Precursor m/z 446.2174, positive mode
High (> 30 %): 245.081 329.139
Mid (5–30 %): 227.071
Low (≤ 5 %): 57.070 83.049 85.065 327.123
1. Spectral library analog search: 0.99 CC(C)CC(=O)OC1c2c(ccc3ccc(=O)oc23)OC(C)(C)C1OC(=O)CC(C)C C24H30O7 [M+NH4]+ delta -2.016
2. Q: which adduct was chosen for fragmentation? [M+NH4]+
3. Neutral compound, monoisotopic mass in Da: 428.1835
4. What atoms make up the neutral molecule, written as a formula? C24H28O7
5. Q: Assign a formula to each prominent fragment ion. 329.139 C19H21O5+; 245.081 C14H13O4+; 227.071 C14H11O3+
6. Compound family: Pyranocoumarins
7. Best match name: [8,8-dimethyl-10-(3-methylbut-2-enoyloxy)-2-oxo-9,10-dihydropyrano[2,3-f]chromen-9-yl] 3-methylbutanoate
8. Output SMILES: CC(C)=CC(=O)OC1c2c(ccc3ccc(=O)oc23)OC(C)(C)C1OC(=O)CC(C)C
9. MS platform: Orbitrap ID-X
10. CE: NCE 20%
